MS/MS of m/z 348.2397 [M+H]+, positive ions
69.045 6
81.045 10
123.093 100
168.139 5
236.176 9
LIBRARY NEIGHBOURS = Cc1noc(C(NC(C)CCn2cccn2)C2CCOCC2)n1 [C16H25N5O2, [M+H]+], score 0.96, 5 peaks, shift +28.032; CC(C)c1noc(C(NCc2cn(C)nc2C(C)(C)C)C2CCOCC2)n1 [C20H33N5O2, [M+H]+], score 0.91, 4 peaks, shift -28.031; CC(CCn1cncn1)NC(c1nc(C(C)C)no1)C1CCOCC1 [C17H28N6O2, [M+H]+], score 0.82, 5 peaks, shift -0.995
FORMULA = C18H29N5O2
SMILES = C(C)(C)c1noc(C(NC(C)CCn2cccn2)C2CCOCC2)n1
INSTRUMENT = Bruker timsTOF Pro 2
COLLISION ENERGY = 40 eV
CCS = 184.7
